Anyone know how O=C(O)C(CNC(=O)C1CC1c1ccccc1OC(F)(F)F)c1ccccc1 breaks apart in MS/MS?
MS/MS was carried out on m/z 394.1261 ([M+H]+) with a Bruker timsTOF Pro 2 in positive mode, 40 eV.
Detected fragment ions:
- High [>30%]: 115.0547 [C9H7+]	143.0496 [C10H7O+]	229.0475 [C11H8F3O2+]
- Mid [5-30%]: 103.0549	120.0813 [C8H10N+]	135.0610	145.0453	148.0764	201.0529 [C10H8F3O+]	209.0413 [C11H7F2O2+]	211.0372 [C11H6F3O+]	239.0431
- Low [<5%]: 171.0558
